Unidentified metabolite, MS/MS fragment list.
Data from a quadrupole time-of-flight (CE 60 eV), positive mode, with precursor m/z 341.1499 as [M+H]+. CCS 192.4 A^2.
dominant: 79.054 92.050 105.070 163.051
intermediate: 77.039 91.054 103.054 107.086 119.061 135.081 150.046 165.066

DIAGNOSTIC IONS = 77.039 = phenyl
FORMULA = C19H20N2O4
RDBE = 11
SMILES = Cc1ccc(OCCC(=O)Nc2ccc3c(c2)oc(=O)n3C)cc1C
